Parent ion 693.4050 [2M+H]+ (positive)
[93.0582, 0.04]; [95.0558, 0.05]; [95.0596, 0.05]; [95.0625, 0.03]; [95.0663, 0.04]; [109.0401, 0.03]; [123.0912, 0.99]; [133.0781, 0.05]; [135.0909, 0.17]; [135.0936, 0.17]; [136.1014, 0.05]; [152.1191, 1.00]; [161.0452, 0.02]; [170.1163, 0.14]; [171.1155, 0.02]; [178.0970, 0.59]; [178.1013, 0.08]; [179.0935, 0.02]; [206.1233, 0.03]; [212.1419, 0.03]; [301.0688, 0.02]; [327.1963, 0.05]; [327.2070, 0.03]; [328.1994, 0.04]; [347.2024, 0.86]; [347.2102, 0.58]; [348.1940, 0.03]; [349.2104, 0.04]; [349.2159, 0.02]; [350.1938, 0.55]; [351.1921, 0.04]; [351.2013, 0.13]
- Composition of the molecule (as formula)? C16H25F3N4O
- Fragment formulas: 178.0970 C9H12N3O+, 135.0909 C8H11N2+, 123.0912 C7H11N2+, 95.0596 C5H7N2+
- Connectivity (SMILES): Cn1cc(C2CCN(C(=O)NC(CC(C)(C)C)C(F)(F)F)C2)cn1
- MS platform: Bruker timsTOF Pro 2
- Collision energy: 60 eV
- Collision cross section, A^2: 262.5
